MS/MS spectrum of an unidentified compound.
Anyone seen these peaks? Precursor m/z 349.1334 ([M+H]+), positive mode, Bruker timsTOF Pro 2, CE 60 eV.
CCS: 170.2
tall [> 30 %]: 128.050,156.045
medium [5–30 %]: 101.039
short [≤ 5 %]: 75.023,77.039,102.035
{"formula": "C16H20N4O3S", "smiles": "CN(C)S(=O)(=O)N1CCN(C(=O)c2cccc3cccnc23)CC1"}
